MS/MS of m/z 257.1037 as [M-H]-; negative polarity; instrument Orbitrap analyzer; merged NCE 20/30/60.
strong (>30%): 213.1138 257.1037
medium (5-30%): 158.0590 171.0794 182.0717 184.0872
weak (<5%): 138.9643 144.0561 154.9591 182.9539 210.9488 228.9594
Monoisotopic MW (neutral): 258.1117. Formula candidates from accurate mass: C10H18ClF3N2 (-0.3 ppm), C8H14F4N4O (+2.3 ppm), C13H14N4O2 (-2.7 ppm); 8 CHNOPSFCl formulas within 5 ppm. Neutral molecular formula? C13H14N4O2. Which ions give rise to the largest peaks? 213.1138 C12H13N4-, 184.0872 C11H10N3-, 182.0717 C11H8N3-, 171.0794 C10H9N3-, 158.0590 C8H6N4-, 144.0561 C8H6N3-. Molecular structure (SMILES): O=C(O)C1CCN(c2ccc3nccnc3n2)CC1.
